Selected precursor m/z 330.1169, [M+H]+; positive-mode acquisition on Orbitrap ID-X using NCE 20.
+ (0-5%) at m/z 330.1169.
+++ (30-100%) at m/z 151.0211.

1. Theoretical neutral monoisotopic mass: 329.1086
2. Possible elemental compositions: C11H25ClN3O2PS (+0.8 ppm), C18H19NO3S (+3.2 ppm), C16H16FN5S (-4.3 ppm); 27 CHNOPSFCl formulas within 5 ppm
3. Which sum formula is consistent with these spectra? C18H19NO3S
4. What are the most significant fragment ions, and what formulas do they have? 151.0211 C8H7OS+
5. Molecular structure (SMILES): c12cc(NC(=O)c3ccccc3SC)ccc1OC(C)(CC)O2
